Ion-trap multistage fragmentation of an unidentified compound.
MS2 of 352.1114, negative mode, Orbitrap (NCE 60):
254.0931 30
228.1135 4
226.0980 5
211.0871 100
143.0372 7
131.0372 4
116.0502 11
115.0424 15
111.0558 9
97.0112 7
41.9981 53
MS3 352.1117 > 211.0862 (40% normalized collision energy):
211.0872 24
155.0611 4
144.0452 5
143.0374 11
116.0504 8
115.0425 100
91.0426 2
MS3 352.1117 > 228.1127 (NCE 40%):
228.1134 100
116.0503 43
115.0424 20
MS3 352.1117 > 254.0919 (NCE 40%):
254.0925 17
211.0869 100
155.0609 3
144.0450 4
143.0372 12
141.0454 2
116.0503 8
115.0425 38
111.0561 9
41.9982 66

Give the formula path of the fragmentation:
C19H18N3O2S- -(C6H7NOS)-> C13H11N2O-
C19H18N3O2S- -(C6H4OS)-> C13H14N3O-
C19H18N3O2S- -(C5H6S)-> C14H12N3O2-
Adduct: [M-H]-
Formula: C19H19N3O2S
Smiles: O=C(Cc1ccsc1)NC1CCN(C(=O)c2ccc3cc[nH]c3c2)C1
